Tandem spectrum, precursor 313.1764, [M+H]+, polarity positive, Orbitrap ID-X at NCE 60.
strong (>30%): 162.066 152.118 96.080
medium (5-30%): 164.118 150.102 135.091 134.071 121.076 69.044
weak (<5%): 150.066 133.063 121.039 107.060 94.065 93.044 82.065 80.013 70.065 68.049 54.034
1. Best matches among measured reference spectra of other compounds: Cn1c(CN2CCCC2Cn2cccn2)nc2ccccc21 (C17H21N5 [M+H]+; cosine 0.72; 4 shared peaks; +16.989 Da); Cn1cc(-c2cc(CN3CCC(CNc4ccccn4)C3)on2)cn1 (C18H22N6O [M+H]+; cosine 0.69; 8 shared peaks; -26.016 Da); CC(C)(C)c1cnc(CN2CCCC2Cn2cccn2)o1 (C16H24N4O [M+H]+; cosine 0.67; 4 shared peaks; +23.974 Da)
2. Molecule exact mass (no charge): 312.1699
3. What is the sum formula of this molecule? C16H20N6O
4. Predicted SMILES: COc1ccc2[nH]c(CN3CCC(c4ncc[nH]4)CC3)nc2n1
